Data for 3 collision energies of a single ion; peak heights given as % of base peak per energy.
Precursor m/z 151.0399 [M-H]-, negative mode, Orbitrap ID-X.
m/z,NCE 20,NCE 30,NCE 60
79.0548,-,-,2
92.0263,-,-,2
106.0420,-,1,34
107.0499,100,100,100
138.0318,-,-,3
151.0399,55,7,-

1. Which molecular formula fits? C8H8O3
2. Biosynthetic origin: Shikimates and Phenylpropanoids; Phenolic acids (C6-C1)
3. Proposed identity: 3-Methylsalicylic acid
4. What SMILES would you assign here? Cc1cccc(C(=O)O)c1O
5. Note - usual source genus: Zanthoxylum
